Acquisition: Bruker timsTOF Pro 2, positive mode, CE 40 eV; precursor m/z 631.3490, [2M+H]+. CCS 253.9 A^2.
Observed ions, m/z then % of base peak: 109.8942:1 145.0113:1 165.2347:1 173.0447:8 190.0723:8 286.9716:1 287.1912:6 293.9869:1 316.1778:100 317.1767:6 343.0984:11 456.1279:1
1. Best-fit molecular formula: C16H21N5O2
2. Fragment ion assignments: 316.1778 C16H22N5O2+; 190.0723 C8H8N5O+; 173.0447 C8H5N4O+
3. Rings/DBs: 9
4. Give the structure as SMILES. COCC1(C)CCN(C(=O)c2ccc(-n3cncn3)nc2)CC1
